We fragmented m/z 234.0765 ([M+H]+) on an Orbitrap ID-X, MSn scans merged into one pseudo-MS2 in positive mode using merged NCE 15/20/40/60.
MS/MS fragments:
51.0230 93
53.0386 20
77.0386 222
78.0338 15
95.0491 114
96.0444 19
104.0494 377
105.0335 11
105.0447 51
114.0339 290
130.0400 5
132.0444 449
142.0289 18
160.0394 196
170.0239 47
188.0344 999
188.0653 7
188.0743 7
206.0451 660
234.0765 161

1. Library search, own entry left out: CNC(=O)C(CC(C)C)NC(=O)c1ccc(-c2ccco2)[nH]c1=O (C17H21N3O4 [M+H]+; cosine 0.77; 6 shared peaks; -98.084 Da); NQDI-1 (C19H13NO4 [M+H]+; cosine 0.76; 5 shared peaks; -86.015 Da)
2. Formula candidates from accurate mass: C12H11NO4 (+1.8 ppm), C10H13F2NOS (+2.7 ppm), C9H12FNO5 (-3.1 ppm), C13H7N5 (-4.0 ppm); 5 CHNOPSFCl formulas within 5 ppm
3. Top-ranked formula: C12H11NO4
